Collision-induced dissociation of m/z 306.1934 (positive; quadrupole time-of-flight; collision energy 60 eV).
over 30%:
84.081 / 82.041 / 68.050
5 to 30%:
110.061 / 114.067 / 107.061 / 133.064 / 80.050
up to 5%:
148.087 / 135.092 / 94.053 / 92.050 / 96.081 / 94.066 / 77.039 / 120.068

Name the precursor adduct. [M+H]+. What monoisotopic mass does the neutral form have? 305.1852. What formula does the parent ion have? C15H24N5O2+. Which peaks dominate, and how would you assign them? 84.081 C5H10N+; 82.041 C3H4N3+; 68.050 C4H6N+. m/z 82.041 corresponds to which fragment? C3H4N3+. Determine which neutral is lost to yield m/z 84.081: C10H14N4O2. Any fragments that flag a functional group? 84.081 = tetrahydropyridinium (piperidine type). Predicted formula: C15H23N5O2. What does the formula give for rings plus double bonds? 7. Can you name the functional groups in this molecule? methoxy; tertiary amine; piperidine. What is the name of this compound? 1-[(3,5-dimethyl-1,2-oxazol-4-yl)methyl]-2-[3-(methoxymethyl)-1H-1,2,4-triazol-5-yl]piperidine. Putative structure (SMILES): COCc1n[nH]c(C2CCCCN2Cc2c(C)noc2C)n1.
